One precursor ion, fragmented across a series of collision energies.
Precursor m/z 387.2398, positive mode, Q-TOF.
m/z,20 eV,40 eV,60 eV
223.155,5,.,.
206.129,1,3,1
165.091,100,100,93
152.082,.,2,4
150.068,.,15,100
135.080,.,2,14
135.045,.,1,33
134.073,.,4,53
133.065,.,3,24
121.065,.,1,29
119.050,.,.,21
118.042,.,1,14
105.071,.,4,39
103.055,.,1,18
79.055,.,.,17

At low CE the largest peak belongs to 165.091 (C10H13O2+); by high CE, 150.068 (C7H8N3O+) is largest.
Question: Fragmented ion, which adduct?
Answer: [M+H]+
Question: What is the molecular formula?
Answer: C21H30N4O3
Question: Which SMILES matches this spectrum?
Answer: CCn1ccnc(N2CCC(NC(C)c3ccc(OC)c(OC)c3)CC2)c1=O
